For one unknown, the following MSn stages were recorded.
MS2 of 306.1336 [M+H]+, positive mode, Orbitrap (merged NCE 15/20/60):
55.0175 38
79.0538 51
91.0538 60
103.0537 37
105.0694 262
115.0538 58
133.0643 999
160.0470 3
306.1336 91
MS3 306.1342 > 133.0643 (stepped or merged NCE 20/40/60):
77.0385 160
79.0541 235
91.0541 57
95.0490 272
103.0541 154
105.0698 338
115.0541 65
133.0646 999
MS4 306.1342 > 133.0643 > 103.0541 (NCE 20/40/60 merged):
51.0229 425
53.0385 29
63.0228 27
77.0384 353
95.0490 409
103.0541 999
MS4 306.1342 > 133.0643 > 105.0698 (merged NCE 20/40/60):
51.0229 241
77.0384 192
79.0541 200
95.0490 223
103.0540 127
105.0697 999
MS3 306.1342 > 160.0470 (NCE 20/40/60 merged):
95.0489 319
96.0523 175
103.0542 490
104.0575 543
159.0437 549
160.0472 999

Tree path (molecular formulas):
C16H20NO5+ -(C7H11NO4)-> C9H9O+ -(CH2O)-> C8H7+
C16H20NO5+ -(C7H11NO4)-> C9H9O+ -(CO)-> C8H9+
1. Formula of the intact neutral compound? C16H19NO5
2. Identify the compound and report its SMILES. O=C(O)CC1COCCN1C(=O)C1OCCc2ccccc21
